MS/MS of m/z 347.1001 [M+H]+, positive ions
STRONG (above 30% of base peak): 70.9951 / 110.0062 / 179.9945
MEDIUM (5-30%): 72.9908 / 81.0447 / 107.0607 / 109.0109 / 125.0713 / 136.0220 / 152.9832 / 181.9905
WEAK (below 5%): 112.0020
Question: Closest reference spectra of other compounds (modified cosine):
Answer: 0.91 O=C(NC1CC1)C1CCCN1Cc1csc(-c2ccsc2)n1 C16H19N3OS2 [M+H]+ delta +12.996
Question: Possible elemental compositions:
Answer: C16H18N4OS2 (+1.8 ppm), C11H13F3N8S (-2.2 ppm), C10H15ClN8O4 (+6.8 ppm), C15H17ClF2N2O3 (+9.4 ppm); 98 CHNOPSFCl formulas within 10 ppm
Question: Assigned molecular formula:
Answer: C16H18N4OS2
Question: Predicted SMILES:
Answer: c1csc(-c2nc(CN3CCOC(Cn4cccn4)C3)cs2)c1
Question: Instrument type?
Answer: Bruker timsTOF Pro 2
Question: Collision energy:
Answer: 60 eV
Question: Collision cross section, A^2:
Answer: 174.3
